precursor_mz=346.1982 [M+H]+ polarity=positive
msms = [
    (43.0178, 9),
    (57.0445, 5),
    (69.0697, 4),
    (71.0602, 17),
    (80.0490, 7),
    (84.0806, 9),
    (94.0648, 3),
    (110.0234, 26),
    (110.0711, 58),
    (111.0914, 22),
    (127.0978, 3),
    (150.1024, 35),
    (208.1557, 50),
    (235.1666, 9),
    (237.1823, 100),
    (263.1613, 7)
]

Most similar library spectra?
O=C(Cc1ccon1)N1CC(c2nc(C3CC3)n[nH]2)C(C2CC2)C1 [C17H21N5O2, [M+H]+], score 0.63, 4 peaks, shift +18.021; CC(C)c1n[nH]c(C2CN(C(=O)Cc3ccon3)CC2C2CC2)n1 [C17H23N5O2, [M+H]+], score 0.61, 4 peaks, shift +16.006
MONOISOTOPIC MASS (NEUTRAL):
345.1913
Candidate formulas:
C16H23N7O2 (-1.2 ppm), C15H27N3O6 (+2.7 ppm), C10H29Cl2N9 (-4.0 ppm), C18H32ClNOS (+4.7 ppm), C24H24FN (+4.8 ppm); 16 CHNOPSFCl formulas within 5 ppm
Molecular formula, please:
C16H23N7O2
Precursor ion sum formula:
C16H24N7O2+
Characteristic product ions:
84.0806 = tetrahydropyridinium (piperidine type)
How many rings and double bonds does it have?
9
Molecular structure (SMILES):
Cc1oncc1C(=O)NCc1nc(N(C)C)nc(N2CCCCC2)n1
Which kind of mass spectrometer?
Orbitrap ID-X
CE:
NCE 60
